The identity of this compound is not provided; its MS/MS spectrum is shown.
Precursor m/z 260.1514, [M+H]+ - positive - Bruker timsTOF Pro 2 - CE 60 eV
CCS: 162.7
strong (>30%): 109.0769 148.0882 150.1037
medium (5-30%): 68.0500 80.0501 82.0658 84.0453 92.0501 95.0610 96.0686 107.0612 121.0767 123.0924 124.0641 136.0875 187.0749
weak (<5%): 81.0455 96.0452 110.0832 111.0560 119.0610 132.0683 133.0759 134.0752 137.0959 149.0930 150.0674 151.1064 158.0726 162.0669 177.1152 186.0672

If [M+H]+ is correct, the neutral compound is 260.1514 - 1.0073 = 259.1441 Da.
The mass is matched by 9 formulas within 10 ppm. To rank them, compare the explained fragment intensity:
C13H17N5O +3.1 ppm, 96%
C10H18FN5O2 -1.3 ppm, 79%
C11H22N3O2P -3.2 ppm, 77%
C10H21N5OS -9.9 ppm, 76%
Preferred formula C13H17N5O -- +3.1 ppm, RDBE 8, strongest fragment support.
Formulas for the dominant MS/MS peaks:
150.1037 C8H12N3+, loss of C5H6N2O
148.0882 C8H10N3+, loss of C5H8N2O
136.0875 C7H10N3+, loss of C6H8N2O
123.0924 C7H11N2+, loss of C6H7N3O
121.0767 C7H9N2+, loss of C6H9N3O
109.0769 C6H9N2+, loss of C7H9N3O
107.0612 C6H7N2+, loss of C7H11N3O
96.0686 C5H8N2+, loss of C8H10N3O
95.0610 C5H7N2+, loss of C8H11N3O
Formula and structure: C13H17N5O; Cc1cc(=O)[nH]c(CNc2nc(C)nc(C)c2C)n1
